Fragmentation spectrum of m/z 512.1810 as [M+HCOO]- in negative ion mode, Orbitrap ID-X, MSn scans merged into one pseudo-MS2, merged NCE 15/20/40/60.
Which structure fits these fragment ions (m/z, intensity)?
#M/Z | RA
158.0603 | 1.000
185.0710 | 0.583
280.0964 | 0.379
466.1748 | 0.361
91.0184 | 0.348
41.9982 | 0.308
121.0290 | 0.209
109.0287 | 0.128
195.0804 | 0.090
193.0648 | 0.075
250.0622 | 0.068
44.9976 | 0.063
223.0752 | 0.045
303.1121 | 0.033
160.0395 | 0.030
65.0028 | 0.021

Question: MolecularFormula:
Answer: C28H25N3O4
Question: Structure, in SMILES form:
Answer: c12ccccc1C(C(=O)NCCc1c[nH]c3ccccc13)C(c1ccc3c(c1)OCO3)N(C)C2=O
